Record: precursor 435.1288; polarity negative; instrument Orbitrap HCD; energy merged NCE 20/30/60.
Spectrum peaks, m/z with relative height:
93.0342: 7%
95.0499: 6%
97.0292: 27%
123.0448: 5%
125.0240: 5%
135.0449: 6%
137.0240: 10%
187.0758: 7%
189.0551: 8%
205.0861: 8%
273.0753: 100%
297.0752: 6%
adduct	[M-H]-
formula	C21H24O10
class	Phenylpropanoids and polyketides > Flavonoids > Flavonoid glycosides
smiles	OCC1OC(Oc2cc(O)c3c(c2)OC(c2ccc(O)cc2)C(O)C3)C(O)C(O)C1O
